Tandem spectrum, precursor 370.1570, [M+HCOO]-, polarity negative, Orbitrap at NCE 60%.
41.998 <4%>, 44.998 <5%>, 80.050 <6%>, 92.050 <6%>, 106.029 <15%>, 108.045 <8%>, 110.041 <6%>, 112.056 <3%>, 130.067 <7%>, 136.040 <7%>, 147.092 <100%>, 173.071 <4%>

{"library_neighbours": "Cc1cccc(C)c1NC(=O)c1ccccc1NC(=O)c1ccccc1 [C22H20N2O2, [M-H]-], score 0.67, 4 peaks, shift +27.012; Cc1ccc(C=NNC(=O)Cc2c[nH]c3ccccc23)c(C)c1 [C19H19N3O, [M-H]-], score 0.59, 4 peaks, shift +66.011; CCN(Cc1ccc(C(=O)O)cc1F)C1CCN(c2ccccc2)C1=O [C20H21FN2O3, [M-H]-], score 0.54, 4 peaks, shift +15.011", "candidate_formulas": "C19H20FN3O (-0.7 ppm), C13H28ClN3O2S (-0.9 ppm), C15H29Cl2NO2 (+3.9 ppm), C16H21F2N3O2 (-4.3 ppm); 16 CHNOPSFCl formulas within 5 ppm", "formula": "C16H21F2N3O2", "smiles": "O=C(Nc1cnc2c(c1)CCCC2)N1CCC(F)(F)C(CO)C1"}
